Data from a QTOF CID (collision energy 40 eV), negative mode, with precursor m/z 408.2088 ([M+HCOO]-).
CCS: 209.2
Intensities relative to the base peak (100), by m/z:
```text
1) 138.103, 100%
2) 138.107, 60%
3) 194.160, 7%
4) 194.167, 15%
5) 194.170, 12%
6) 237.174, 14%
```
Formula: C18H29N5OS
Smiles: CC(C)(C)n1nc(C(C)(C)C)cc1NC(=O)NCC(C)c1nccs1
